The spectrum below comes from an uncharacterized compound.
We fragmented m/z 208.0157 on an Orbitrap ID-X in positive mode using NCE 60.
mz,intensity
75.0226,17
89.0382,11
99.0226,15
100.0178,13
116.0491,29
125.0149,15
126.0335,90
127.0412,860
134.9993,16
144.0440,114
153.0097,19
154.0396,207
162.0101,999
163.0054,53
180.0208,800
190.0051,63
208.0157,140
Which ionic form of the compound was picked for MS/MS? [M+H]+. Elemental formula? C10H6ClNO2. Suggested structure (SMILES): O=C(O)c1cc(Cl)cc2cccnc12.
